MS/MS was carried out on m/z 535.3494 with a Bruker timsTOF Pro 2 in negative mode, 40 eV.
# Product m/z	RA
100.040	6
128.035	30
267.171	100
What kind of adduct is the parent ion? [2M-H]-. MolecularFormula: C14H24N2O3. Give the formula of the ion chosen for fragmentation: C28H47N4O6-. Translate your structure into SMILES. CN(CC(=O)O)CC(=O)N1CCCC2CCCCC21. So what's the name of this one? 2-{[2-(decahydroquinolin-1-yl)-2-oxoethyl](methyl)amino}acetic acid.
